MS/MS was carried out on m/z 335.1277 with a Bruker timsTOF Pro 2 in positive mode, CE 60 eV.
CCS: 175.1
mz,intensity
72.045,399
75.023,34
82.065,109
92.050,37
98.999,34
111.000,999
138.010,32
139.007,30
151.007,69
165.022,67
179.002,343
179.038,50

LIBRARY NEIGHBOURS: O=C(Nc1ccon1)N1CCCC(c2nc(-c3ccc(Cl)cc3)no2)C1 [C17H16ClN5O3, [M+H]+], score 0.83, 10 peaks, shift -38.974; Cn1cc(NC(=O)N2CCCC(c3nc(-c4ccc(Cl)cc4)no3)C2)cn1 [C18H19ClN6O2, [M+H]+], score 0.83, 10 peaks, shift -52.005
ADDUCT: [M+H]+
FORMULA: C16H19ClN4O2
FRAGMENTS: 179.038 C9H8ClN2+, 179.002 C8H4ClN2O+, 165.022 C8H6ClN2+, 151.007 C7H4ClN2+, 111.000 C6H4Cl+, 92.050 C6H6N+, 82.065 C5H8N+, 72.045 C3H6NO+
SMILES: CN(C)C(=O)N1CCC(c2nc(-c3cccc(Cl)c3)no2)CC1
